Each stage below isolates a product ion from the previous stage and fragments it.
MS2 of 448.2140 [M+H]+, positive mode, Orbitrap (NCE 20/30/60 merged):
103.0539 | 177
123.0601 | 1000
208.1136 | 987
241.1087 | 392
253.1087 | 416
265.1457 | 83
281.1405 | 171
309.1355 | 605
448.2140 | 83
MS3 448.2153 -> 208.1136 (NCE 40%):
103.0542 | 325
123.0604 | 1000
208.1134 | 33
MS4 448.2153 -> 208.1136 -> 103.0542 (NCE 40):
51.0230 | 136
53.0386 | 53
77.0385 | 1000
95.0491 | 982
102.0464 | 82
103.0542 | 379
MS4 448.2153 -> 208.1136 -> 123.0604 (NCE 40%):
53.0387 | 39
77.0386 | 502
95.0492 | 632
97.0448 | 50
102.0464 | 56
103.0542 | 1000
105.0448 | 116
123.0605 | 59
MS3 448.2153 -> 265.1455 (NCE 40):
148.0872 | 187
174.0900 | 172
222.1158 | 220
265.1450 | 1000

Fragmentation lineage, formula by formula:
C25H27FN5O2+ -(C13H12N4O)-> C12H15FNO+ -(C4H8FNO)-> C8H7+
C25H27FN5O2+ -(C13H12N4O)-> C12H15FNO+ -(C4H7NO)-> C8H8F+
Question: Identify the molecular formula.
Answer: C25H26FN5O2
Question: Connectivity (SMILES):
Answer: Cc1ccc(-n2cc3c(C)nn(CCCC(=O)NCCc4ccc(F)cc4)c(=O)c3n2)cc1
Question: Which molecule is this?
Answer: K-Ras-PDEdelta-IN-1
